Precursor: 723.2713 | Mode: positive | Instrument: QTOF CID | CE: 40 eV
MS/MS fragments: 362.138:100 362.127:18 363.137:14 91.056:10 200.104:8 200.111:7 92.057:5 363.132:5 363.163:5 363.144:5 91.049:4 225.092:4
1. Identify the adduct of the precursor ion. [2M+H]+
2. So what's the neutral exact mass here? 361.1314
3. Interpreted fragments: 362.138 C22H20NO4+, 225.092 C15H13O2+
4. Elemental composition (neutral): C22H19NO4
5. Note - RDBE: 14
6. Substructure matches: amide; benzene ring
7. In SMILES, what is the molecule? O=C(Nc1ccc(OCc2ccccc2)cc1)C1COc2ccccc2O1
